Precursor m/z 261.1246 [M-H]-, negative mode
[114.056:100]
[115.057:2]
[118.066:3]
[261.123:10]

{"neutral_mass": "262.1317", "formula": "C14H18N2O3", "fragments": "114.056 C5H8NO2-", "smiles": "c1cc(C(C)CC(=O)N2CCCC2C(=O)O)ccn1", "instrument": "Bruker timsTOF Pro 2", "collision_energy": "20/40/60 eV combined", "ccs": "163.2"}
